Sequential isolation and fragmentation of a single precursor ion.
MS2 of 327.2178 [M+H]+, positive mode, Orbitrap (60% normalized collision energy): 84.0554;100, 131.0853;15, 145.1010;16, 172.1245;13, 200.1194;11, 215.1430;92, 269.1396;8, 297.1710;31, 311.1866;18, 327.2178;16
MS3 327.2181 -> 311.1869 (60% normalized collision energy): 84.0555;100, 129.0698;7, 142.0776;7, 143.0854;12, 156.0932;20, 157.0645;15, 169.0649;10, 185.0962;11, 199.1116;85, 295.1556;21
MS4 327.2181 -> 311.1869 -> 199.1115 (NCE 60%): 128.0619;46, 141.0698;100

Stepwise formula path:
C19H27N4O+ -(CH4)-> C18H23N4O+ -(C4H8N4)-> C14H15O+
Q: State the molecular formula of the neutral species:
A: C19H26N4O
Q: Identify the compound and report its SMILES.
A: Cn1nncc1CNC(=O)c1ccc2c(c1)C(C)(C)CCC2(C)C
